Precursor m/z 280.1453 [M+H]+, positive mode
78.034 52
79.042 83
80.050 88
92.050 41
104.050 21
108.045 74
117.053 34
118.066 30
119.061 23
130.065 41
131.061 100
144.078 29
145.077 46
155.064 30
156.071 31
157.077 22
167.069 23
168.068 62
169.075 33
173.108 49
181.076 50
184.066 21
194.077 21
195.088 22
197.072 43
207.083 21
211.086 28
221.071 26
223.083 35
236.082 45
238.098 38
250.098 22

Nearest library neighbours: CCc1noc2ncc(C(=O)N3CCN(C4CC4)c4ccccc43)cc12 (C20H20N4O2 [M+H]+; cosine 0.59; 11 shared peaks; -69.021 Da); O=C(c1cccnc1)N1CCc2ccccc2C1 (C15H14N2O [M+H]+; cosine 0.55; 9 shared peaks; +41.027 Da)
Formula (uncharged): C17H17N3O
What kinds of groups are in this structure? amide, aniline nitrogen, benzene ring, pyridine
Tentative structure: O=C(c1cccnc1)N1CCN(C2CC2)c2ccccc21
Instrument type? Bruker timsTOF Pro 2
Energy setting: 60 eV
CCS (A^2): 169.1
